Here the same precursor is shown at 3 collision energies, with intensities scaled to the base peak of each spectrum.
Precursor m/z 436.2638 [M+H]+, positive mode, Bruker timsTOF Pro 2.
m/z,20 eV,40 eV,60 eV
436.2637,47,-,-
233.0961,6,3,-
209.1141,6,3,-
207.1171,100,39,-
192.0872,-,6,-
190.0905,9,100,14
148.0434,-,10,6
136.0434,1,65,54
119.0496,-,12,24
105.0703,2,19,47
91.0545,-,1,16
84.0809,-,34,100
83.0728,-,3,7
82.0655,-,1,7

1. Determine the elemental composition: C23H37N3O3S
2. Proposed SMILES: CCCS(=O)(=O)N1CCC(NC(=O)NCC2(c3ccccc3C)CCCCC2)CC1
3. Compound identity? 1-{[1-(2-methylphenyl)cyclohexyl]methyl}-3-[1-(propane-1-sulfonyl)piperidin-4-yl]urea
